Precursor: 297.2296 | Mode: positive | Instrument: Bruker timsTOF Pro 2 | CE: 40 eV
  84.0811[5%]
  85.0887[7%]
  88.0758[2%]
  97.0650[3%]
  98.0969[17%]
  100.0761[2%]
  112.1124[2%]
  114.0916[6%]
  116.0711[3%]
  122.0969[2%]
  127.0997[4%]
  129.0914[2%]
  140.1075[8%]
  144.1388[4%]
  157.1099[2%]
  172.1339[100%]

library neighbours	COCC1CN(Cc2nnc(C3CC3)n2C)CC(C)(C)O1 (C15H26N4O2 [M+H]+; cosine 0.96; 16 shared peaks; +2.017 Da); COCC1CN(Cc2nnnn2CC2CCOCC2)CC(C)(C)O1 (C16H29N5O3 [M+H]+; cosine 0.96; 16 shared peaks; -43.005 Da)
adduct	[M+H]+
formula	C15H28N4O2
fragments	172.1339 C9H18NO2+; 144.1388 C8H18NO+; 140.1075 C8H14NO+; 114.0916 C6H12NO+; 98.0969 C6H12N+; 85.0887 C5H11N+; 84.0811 C5H10N+
smiles	C1N(Cc2nnc(C)n2CCC)CC(COC)OC1(C)C
